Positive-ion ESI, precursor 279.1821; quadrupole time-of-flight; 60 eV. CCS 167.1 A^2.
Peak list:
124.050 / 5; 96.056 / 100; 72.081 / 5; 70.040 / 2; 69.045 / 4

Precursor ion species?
[M+H]+
Deduce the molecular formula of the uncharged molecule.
C14H22N4O2
Propose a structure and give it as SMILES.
CC1(C)CN(C(=O)CCc2nnc[nH]2)C2CCCC2O1
